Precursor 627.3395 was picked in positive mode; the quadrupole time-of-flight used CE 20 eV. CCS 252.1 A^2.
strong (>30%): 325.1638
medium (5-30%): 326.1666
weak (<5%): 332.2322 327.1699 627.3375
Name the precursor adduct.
[2M+Na]+
Determine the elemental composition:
C16H22N4O2
